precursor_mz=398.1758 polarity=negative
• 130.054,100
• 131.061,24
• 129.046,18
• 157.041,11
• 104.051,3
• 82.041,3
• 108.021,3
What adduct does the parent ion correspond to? [M-H]-
Which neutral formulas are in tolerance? C13H30ClN7O3S (+2.9 ppm), C19H30NO6P (+5.0 ppm), C22H21N7O (+5.8 ppm), C21H23F2N5O (-10.0 ppm); 85 CHNOPSFCl formulas within 10 ppm
Molecular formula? C22H21N7O
Elemental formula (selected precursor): C22H20N7O-
Translate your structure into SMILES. O=C(Cc1ccc(-n2cnnn2)cc1)Nc1ccnn1C1CCCc2ccccc21
MS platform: Bruker timsTOF Pro 2
Energy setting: 60 eV
Collision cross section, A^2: 195.6
